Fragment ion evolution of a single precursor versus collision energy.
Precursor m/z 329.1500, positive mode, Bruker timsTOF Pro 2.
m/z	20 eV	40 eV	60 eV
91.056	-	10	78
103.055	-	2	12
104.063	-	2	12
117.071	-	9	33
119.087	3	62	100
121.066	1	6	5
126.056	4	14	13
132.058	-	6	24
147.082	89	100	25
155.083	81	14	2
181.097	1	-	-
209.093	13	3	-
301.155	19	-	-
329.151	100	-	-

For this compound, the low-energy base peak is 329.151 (C18H21N2O4+) and the high-energy base peak is 119.087 (C9H11+).
1. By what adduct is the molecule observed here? [M+H]+
2. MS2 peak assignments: 301.155 C17H21N2O3+; 209.093 C10H13N2O3+; 155.083 C7H11N2O2+; 147.082 C10H11O+; 132.058 C9H8O+; 126.056 C6H8NO2+; 119.087 C9H11+; 117.071 C9H9+
3. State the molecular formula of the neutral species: C18H20N2O4
4. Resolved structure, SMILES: Cc1ccc2c(c1)CCC(C(=O)N1CC(c3cc(CO)on3)C1)O2
